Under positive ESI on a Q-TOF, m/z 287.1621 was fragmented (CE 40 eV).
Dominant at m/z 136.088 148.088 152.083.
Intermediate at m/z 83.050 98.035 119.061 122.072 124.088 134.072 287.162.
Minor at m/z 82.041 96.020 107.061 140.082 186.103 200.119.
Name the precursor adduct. [M+H]+
Neutral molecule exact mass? 286.1542
Deduce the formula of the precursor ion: C14H19N6O+
What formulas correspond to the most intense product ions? 152.083 C7H10N3O+, 148.088 C8H10N3+, 136.088 C7H10N3+
Assignment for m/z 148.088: C8H10N3+
Mass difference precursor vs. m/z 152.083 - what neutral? C7H9N3
Which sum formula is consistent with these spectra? C14H18N6O
RDBE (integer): 9
Groups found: aniline nitrogen; pyrimidine
Write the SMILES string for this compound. c1cc(NCC2CCOC2c2ncn[nH]2)nc(C2CC2)n1
